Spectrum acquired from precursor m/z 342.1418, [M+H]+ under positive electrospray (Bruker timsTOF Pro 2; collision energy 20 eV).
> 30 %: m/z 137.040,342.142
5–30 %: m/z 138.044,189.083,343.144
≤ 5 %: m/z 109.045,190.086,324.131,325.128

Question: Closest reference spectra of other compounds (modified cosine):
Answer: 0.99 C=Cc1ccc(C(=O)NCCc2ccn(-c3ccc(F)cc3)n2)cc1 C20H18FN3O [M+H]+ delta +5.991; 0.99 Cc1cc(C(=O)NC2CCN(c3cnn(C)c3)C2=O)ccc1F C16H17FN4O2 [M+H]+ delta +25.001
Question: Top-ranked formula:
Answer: C19H17F2N3O
Question: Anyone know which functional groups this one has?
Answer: amide, benzene ring, pyrazole, aryl fluoride
Question: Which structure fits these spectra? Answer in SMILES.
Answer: c1(-n2ccc(CCNC(=O)c3ccc(F)cc3C)n2)ccc(F)cc1
